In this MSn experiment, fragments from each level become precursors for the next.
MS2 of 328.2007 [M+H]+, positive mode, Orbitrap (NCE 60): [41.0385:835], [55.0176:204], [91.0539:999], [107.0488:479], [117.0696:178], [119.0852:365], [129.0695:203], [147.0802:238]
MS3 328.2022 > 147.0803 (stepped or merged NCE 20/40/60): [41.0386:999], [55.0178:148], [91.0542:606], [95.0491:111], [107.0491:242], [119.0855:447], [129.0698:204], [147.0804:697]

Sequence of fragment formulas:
C19H26N3O2+ -(C9H15N3O)-> C10H11O+
Question: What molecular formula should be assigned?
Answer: C19H25N3O2
Question: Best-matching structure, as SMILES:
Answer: OC1CC(Cn2cccn2)CC1NCc1ccc(OC2CC2)cc1
